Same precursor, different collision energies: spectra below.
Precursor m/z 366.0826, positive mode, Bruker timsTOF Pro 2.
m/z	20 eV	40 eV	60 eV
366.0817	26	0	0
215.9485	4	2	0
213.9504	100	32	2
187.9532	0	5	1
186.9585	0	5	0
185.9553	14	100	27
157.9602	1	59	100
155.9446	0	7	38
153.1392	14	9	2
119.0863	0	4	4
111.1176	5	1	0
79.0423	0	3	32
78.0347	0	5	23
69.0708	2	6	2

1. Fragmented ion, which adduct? [M+H]+
2. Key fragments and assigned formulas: 185.9553 C6H5BrNO+; 157.9602 C5H5BrN+; 155.9446 C5H3BrN+; 153.1392 C9H17N2+; 79.0423 C5H5N+; 78.0347 C5H4N+
3. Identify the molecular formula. C16H20BrN3O2
4. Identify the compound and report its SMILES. CC1CC(C)CC(c2noc(Cn3cc(Br)ccc3=O)n2)C1
5. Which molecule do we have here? 5-bromo-1-{[3-(3,5-dimethylcyclohexyl)-1,2,4-oxadiazol-5-yl]methyl}-1,2-dihydropyridin-2-one
